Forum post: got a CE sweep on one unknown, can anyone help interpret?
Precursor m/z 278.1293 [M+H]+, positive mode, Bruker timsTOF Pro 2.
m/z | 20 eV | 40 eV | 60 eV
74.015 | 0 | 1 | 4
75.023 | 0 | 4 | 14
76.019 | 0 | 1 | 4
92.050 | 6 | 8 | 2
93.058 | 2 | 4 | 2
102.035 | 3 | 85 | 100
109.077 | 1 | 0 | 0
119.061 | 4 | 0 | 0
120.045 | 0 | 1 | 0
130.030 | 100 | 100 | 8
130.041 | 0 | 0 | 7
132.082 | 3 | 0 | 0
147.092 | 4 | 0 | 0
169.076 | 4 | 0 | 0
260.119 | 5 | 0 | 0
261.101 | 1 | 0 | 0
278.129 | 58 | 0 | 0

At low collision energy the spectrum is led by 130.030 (C8H4NO+); at high energy, 102.035 (C7H4N+) takes over.
FORMULA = C17H15N3O
SMILES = N#Cc1cccc(C(=O)N(Cc2ccccn2)C2CC2)c1
